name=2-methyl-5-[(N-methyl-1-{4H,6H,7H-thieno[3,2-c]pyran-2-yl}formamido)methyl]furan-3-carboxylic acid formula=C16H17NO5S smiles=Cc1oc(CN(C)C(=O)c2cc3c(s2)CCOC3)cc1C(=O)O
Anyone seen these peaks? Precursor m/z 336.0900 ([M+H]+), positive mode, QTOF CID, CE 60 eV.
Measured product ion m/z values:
79.018 20 C5H3O+
93.034 18 C6H5O+
109.011 30 C6H5S+
111.027 3 C6H7S+
121.028 100 C7H5O2+
137.006 55 C7H5OS+
139.039 28 C7H7O3+
167.016 21 C8H7O2S+
